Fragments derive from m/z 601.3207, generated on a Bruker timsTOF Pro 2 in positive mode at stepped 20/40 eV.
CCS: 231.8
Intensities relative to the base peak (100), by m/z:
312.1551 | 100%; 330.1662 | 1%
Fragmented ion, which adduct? [2M+Na]+
Neutral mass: 289.1651
Molecular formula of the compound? C13H19N7O
Major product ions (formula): 312.1551 C13H19N7NaO+
